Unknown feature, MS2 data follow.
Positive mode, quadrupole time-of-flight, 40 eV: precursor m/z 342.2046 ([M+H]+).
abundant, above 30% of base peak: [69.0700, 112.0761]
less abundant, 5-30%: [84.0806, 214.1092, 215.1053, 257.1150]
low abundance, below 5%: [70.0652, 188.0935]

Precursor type [M+H]+; M(neutral) = 342.2046 - 1.0073 = 341.1973 Da.
Within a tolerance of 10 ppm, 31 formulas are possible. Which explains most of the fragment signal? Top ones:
C19H26F3NO +2.0 ppm, 94%
C15H28N5O2P -2.2 ppm, 94%
C17H23N7O +2.7 ppm, 100%
C21H27NO3 -5.2 ppm, 94%
C16H27N3O5 +6.6 ppm, 96%
Final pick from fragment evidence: C17H23N7O, at +2.7 ppm, RDBE 10.
The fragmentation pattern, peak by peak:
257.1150 C12H13N6O+, loss of piperidine (C5H11N)
215.1053 C10H11N6+, loss of C7H13NO
214.1092 C11H12N5+, loss of C6H12N2O
188.0935 C9H10N5+, loss of C8H14N2O
112.0761 C6H10NO+, loss of C11H14N6
84.0806 C5H10N+, loss of C12H14N6O; tetrahydropyridinium (piperidine type)
69.0700 C5H9+, loss of C12H15N7O
Verdict: 2-[4-(piperidine-1-carbonyl)piperazin-1-yl]-6-(1H-pyrazol-1-yl)pyrazine, formula C17H23N7O, SMILES O=C(N1CCCCC1)N1CCN(c2cncc(-n3cccn3)n2)CC1.
